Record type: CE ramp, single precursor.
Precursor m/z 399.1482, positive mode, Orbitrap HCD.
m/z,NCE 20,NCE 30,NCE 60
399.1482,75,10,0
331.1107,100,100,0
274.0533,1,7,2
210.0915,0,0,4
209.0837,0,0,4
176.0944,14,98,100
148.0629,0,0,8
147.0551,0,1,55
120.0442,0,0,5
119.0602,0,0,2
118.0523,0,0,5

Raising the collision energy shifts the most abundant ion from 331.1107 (C17H19N2O3S+) to 176.0944 (C10H12N2O+).
adduct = [M+H]+
fragments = 331.1107 C17H19N2O3S+; 176.0944 C10H12N2O+; 147.0551 C8H7N2O+
formula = C20H22N4O3S
smiles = n1ccn(CCCNC(=O)c2ccccc2NS(=O)(=O)c2ccc(C)cc2)c1
